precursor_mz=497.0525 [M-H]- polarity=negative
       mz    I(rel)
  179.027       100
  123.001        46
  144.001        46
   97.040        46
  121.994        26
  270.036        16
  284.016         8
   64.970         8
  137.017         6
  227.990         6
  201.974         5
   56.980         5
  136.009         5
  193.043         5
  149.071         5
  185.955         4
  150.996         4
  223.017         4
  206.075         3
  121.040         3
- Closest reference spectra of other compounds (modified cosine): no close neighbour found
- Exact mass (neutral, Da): 498.0599
- Write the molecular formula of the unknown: C20H20ClFN4O4S2
- Structure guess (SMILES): C1CCN(S(=O)(=O)c2cc(-c3noc(CC)n3)cs2)CC1C(=O)Nc1ccc(F)c(Cl)c1
- MS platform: Orbitrap ID-X
- Energy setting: NCE 60%
